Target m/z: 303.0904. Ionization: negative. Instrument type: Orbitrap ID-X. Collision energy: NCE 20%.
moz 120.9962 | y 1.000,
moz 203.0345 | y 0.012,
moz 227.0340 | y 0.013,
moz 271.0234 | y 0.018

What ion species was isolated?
[M-H]-
Formula:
C13H20O6S
Candidate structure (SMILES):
CC1CCC(=O)CC(SCC(O)C(=O)O)CCC(=O)O1
